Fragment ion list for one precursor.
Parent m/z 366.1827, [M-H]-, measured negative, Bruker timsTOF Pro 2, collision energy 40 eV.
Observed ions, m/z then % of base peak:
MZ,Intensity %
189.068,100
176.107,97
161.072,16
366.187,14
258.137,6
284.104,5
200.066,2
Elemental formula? C21H25N3O3
Contained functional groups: amide, benzene ring, pyridine
Elucidated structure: N(CC(=O)NCc1ccccc1)C(=O)c1ccnc(OC2CCCCC2)c1
